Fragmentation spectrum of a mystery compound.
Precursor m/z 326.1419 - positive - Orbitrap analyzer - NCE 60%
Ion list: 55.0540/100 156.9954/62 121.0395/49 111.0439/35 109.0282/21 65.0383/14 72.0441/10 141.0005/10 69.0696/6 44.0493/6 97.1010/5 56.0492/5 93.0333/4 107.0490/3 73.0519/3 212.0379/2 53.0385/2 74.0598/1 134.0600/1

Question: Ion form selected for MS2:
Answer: [M+H]+
Question: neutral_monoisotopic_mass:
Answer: 325.1348
Question: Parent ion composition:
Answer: C16H24NO4S+
Question: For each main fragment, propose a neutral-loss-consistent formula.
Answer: 156.9954 C6H5O3S+; 141.0005 C6H5O2S+; 72.0441 C3H6NO+; 65.0383 C5H5+; 55.0540 C4H7+
Question: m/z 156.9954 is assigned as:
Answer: C6H5O3S+
Question: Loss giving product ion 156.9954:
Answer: C10H19NO
Question: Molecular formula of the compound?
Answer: C16H23NO4S
Question: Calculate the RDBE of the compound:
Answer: 6
Question: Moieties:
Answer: amide, phenol, benzene ring
Question: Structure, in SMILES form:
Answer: CC1CCC(N(C)C(=O)CS(=O)(=O)c2ccc(O)cc2)CC1
